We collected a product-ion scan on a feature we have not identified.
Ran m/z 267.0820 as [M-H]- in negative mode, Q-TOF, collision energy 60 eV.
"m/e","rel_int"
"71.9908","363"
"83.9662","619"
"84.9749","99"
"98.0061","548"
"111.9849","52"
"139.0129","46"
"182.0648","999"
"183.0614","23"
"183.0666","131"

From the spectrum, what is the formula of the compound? C12H16N2O3S. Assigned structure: Cc1nscc1C(=O)N1CCC(C)(C(=O)O)CC1.
